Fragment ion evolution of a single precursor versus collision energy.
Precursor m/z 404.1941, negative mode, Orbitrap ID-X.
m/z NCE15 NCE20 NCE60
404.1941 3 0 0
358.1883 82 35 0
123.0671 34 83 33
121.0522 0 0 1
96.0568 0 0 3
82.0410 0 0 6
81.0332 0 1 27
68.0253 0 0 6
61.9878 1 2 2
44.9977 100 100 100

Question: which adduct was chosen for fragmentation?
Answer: [M+HCOO]-
Question: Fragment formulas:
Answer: 358.1883 C18H24N5O3-; 123.0671 C5H7N4-; 81.0332 C3H3N3-
Question: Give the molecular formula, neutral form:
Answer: C18H25N5O3
Question: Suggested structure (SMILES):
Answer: c12nncn1CCN(C(=O)NCC(C)Cc1ccc(OC)c(OC)c1)C2
